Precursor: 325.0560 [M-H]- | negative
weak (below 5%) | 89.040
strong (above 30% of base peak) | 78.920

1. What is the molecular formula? C14H19BrN2O2
2. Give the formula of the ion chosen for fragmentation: C14H18BrN2O2-
3. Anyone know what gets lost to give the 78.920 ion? C14H18N2O2
4. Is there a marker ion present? 78.920 = bromide
5. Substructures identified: amide, alcohol, pyridine, aryl bromide
6. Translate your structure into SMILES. CC(C)C(O)CNC(=O)c1cc(Br)cnc1C1CC1
7. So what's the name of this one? 5-bromo-2-cyclopropyl-N-(2-hydroxy-3-methylbutyl)pyridine-3-carboxamide
8. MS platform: Bruker timsTOF Pro 2
9. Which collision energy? 60 eV
10. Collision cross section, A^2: 170.9
